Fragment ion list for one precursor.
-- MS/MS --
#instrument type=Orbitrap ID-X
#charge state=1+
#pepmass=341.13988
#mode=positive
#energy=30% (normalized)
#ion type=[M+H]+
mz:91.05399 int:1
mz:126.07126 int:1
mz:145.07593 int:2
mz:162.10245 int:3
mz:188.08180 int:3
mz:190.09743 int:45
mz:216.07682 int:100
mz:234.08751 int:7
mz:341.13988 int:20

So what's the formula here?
C18H17FN4O2
Substructure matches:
urea, benzene ring, pyridine, pyrimidine, aryl fluoride
Structure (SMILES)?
Cc1ccc(NC(=O)Nc2c(C)nc3cc(C)ccn3c2=O)cc1F
